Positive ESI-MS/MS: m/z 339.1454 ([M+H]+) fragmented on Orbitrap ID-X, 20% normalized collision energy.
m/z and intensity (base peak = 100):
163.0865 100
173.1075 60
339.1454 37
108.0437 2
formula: C18H18N4O3
smiles: CC(C)C(NC(=O)c1ccc(C(=O)O)cn1)c1nc2ccccc2[nH]1
